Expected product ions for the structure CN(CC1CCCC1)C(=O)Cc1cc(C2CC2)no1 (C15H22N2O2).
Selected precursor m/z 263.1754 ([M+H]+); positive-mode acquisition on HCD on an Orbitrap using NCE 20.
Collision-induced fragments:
{"mz": [56.0492, 70.0648, 83.0852, 108.0440, 114.1274, 138.1274, 140.1067, 263.1755], "i": [6, 52, 33, 20, 9, 41, 9, 100], "assignment": ["C3H6N+", "C4H8N+", "C6H11+", "C6H6NO+", "C7H16N+", "C9H16N+", "C8H14NO+", "C15H23N2O2+"]}
